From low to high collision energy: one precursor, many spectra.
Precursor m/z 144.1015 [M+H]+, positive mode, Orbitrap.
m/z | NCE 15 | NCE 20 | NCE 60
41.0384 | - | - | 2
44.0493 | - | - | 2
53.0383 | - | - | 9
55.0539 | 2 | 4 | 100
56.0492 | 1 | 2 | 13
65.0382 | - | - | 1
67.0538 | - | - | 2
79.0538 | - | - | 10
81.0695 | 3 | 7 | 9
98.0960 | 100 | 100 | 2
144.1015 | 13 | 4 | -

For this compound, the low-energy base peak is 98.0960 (C6H12N+) and the high-energy base peak is 55.0539 (C4H7+).
Question: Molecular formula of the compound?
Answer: C7H13NO2
Question: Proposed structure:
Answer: O=C(O)C(N)CC1CCC1
